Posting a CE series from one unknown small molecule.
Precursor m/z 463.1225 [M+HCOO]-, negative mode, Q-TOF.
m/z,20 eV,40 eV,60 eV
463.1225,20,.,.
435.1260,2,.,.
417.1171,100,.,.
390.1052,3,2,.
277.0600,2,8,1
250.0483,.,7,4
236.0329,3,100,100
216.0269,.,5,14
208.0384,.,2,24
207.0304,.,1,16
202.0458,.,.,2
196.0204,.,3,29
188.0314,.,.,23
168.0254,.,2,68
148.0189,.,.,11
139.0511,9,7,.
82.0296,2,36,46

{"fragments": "417.1171 C20H16F3N4O3-, 82.0296 C4H4NO-", "formula": "C20H17F3N4O3", "smiles": "Cc1noc2nc(-c3cccc(C(F)(F)F)c3)cc(C(=O)N3CC(CC(N)=O)C3)c12"}
